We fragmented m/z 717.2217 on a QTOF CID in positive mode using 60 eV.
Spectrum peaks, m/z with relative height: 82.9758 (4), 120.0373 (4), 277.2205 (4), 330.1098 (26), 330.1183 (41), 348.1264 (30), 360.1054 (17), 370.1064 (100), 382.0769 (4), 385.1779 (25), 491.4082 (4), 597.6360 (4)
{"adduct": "[2M+Na]+", "neutral_mass": "347.1145", "formula": "C16H17F4NO3", "smiles": "O=C(O)CC1CCCN(C(=O)c2ccc(F)cc2C(F)(F)F)CC1"}
